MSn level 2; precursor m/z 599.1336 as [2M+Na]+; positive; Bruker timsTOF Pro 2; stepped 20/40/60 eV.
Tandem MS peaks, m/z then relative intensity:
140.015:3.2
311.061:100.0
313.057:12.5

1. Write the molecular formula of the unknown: C10H16N4O2S2
2. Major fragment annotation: 311.061 C10H16N4NaO2S2+, 140.015 C4H7NNaOS+
3. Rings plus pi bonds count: 5
4. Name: N,N-dimethyl-2-{[5-(morpholin-4-yl)-1,3,4-thiadiazol-2-yl]sulfanyl}acetamide
5. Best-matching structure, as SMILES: CN(C)C(=O)CSc1nnc(N2CCOCC2)s1
